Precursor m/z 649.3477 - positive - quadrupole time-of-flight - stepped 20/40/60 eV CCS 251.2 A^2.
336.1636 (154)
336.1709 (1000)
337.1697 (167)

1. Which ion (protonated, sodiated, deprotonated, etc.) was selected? [2M+Na]+
2. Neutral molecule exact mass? 313.1790
3. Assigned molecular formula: C18H23N3O2
